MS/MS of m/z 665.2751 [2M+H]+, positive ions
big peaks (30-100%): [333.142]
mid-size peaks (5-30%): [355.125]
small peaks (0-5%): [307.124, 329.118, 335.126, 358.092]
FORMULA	C18H18F2N2O2
INSTRUMENT	Bruker timsTOF Pro 2
COLLISION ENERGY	20 eV
CCS	237.9
